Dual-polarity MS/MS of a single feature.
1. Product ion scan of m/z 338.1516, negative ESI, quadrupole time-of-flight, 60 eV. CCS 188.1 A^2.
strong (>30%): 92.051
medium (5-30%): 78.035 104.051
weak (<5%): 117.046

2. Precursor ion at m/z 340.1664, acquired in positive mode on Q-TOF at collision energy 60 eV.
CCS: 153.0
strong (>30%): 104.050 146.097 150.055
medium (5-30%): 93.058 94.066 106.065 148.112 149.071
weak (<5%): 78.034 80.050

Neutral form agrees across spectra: 339.1589 from 338.1516 as [M-H]-, 339.1591 from 340.1664 as [M+H]+.
{"formula": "C19H21N3O3", "fragments": "from the [M-H]- precursor, 104.051 C7H6N-; 92.051 C6H6N-; 78.035 C5H4N-", "smiles": "O=C(NC(Cc1ccncc1)C(=O)O)c1cccc(N2CCCC2)c1"}
